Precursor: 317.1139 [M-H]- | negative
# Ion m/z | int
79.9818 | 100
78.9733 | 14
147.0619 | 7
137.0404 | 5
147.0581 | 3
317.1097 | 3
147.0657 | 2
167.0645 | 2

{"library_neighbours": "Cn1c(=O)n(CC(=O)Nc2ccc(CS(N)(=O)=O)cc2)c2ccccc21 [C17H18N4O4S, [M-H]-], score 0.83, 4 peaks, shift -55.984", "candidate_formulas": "C14H20F2N2O2S (-0.6 ppm), C11H19ClN6O3 (+1.4 ppm), C10H19N6O4P (+2.0 ppm), C8H20ClFN6O4 (-2.1 ppm), C11H24ClFN2O3S (+9.9 ppm); 56 CHNOPSFCl formulas within 10 ppm", "formula": "C14H20F2N2O2S", "fragments": "147.0619 C10H8F-, 79.9818 H2NO2S-, 78.9733 HNO2S-", "smiles": "NS(=O)(=O)CCCN1CCCC(c2cc(F)ccc2F)C1", "instrument": "Bruker timsTOF Pro 2", "collision_energy": "40 eV", "ccs": "177.2"}
